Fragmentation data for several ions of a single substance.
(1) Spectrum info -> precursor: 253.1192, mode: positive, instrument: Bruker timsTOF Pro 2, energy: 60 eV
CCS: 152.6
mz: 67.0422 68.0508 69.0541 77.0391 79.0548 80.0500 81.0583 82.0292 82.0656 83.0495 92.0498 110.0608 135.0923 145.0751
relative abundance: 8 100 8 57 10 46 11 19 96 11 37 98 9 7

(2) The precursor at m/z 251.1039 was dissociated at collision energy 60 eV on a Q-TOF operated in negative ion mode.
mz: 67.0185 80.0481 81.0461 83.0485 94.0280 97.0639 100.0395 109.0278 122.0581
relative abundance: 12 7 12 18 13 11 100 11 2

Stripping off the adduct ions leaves 252.1119 from 253.1192 as [M+H]+, 252.1112 from 251.1039 as [M-H]-.
{"formula": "C12H16N2O4", "fragments": "from the [M-H]- precursor, 109.0278 C6H5O2-, 100.0395 C4H6NO2-, 94.0280 C5H4NO-, 83.0485 C5H7O-, 67.0185 C4H3O-", "smiles": "Cc1noc(C)c1CCC(=O)NC1(C(=O)O)CC1"}
